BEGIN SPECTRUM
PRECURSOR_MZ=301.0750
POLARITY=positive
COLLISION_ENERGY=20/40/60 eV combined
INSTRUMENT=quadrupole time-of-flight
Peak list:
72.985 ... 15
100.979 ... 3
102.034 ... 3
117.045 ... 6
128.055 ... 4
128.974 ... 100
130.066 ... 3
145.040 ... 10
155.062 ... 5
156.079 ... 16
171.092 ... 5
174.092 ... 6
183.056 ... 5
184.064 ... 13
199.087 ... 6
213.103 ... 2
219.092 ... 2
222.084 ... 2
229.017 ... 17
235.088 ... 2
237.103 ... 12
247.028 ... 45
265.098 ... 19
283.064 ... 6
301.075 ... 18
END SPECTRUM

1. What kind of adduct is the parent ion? [M+H]+
2. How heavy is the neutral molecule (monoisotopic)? 300.0666
3. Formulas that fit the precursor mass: C14H9F5N2 (-2.9 ppm), C16H13ClN2O2 (+3.9 ppm), C11H18F2O3S2 (+3.9 ppm); 53 CHNOPSFCl formulas within 10 ppm
4. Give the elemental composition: C16H13ClN2O2
5. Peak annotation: 265.098 C16H13N2O2+; 247.028 C12H8ClN2O2+; 237.103 C15H13N2O+; 229.017 C12H6ClN2O+; 184.064 C11H8N2O+; 145.040 C8H5N2O+; 128.974 C5H2ClO2+; 72.985 C3H2Cl+
6. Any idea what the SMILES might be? c1cccc(N(C(=O)c2ccc(Cl)o2)C2CCC2)c1C#N
